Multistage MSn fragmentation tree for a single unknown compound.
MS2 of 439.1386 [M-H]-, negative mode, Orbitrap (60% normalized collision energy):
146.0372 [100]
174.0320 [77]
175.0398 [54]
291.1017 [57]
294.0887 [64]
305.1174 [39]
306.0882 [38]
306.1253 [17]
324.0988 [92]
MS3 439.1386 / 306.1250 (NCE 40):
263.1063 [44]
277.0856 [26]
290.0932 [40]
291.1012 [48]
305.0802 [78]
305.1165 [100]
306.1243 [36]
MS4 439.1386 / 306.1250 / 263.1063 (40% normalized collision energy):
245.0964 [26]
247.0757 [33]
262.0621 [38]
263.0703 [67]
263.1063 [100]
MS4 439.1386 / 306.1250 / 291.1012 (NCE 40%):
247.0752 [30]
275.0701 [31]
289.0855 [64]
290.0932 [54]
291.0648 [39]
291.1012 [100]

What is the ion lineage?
C24H23O8-, minus C4H5O5 gives C20H18O3-, minus C2H3O gives C18H15O2-
C24H23O8-, minus C4H5O5 gives C20H18O3-, minus CH3 gives C19H15O3-
{"formula": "C24H24O8", "np_class": "Polyketides / Aromatic polyketides / Depsidones", "smiles": "C1(=O)Oc2c(C)c(OC)cc(C(C)=CC)c2Oc2c(CO)c(O)cc(C(C)=CC(=O)O)c21", "name": "Auranticin A", "reported_from": "Pycnidiophora aurantiaca"}
